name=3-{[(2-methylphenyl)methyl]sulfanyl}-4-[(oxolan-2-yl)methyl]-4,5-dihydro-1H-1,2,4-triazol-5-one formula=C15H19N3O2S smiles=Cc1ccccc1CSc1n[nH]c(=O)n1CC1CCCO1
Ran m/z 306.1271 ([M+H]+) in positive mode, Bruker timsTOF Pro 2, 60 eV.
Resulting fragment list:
strong (>30%): 105.071 77.039
medium (5-30%): 103.055 79.055
